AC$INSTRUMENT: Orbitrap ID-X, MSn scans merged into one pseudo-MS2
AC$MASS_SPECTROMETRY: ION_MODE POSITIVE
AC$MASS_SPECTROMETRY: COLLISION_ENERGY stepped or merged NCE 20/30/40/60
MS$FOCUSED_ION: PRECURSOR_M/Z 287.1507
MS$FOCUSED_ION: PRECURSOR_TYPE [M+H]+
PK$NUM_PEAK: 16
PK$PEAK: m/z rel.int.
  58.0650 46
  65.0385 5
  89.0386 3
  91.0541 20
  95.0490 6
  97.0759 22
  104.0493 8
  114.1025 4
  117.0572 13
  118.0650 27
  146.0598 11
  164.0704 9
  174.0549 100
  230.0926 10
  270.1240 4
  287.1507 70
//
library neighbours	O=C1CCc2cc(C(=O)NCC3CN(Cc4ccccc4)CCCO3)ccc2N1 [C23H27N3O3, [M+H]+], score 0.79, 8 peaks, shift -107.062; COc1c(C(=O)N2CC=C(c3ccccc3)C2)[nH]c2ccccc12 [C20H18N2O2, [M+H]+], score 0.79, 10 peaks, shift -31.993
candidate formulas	C7H20ClFN8O (+0.6 ppm), C15H18N4O2 (+1.6 ppm), C15H26OS2 (+3.2 ppm), C10H19ClN8 (+4.6 ppm); 12 CHNOPSFCl formulas within 5 ppm
formula	C15H18N4O2
fragments	230.0926 C12H12N3O2+; 146.0598 C9H8NO+; 118.0650 C8H8N+; 117.0572 C8H7N+; 114.1025 C5H12N3+; 104.0493 C7H6N+; 91.0541 C7H7+; 58.0650 C3H8N+
diagnostic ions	91.0541 = benzyl/tropylium
smiles	CNC(C)Cc1noc(-c2ccc3c(c2)CCC(=O)N3)n1
